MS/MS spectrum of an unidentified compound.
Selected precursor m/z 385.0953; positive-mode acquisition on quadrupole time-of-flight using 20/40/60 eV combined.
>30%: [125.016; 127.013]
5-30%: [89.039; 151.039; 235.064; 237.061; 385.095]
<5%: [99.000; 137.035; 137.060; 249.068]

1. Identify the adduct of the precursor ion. [M+H]+
2. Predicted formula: C20H17ClN2O4
3. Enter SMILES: COc1ccc(C(=O)Nc2ccc(=O)n(Cc3ccccc3Cl)c2)c(O)c1
4. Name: N-{1-[(2-chlorophenyl)methyl]-6-oxo-1,6-dihydropyridin-3-yl}-2-hydroxy-4-methoxybenzamide
